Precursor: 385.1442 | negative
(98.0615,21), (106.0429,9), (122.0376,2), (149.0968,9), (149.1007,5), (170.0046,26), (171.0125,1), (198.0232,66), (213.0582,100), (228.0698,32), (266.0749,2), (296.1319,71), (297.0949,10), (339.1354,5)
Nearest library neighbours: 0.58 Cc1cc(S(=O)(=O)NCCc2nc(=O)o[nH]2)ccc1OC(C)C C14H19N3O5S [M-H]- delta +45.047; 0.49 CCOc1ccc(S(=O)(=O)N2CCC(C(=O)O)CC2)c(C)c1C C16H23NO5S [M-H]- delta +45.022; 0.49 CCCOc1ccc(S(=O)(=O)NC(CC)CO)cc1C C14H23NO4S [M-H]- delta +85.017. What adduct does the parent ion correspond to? [M+HCOO]-. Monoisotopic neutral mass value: 340.1457. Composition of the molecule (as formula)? C16H24N2O4S. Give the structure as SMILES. c1cc(S(=O)(=O)N2CC(C)C(C(N)=O)C2)cc(C)c1OC(C)C. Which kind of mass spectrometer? Bruker timsTOF Pro 2. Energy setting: 40 eV. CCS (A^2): 185.6.
